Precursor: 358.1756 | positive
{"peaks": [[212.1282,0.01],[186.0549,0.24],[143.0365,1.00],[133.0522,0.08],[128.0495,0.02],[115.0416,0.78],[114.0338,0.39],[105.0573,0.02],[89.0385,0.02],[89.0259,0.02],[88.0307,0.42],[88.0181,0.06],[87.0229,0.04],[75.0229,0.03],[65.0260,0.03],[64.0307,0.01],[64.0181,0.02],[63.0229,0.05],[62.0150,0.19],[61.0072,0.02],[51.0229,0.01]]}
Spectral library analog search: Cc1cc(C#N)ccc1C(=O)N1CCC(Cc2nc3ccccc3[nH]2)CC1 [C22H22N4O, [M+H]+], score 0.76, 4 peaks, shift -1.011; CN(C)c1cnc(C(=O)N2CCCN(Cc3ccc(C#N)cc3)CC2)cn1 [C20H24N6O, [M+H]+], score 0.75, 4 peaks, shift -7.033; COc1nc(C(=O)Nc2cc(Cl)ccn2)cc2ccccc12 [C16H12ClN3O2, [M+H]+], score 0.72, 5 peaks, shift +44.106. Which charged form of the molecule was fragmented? [M+H]+. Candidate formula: C19H23N3O4. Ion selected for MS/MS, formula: C19H24N3O4+. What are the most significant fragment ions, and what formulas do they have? 186.0549 C11H8NO2+, 143.0365 C9H5NO+, 115.0416 C8H5N+, 114.0338 C8H4N+, 65.0260 C4H3N+, 63.0229 C5H3+. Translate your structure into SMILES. C1CN(C(=O)OCC)CCC1NC(=O)c1c(OC)cnc2ccccc12. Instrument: Orbitrap ID-X, MSn scans merged into one pseudo-MS2. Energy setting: merged NCE 20/30/40/60.
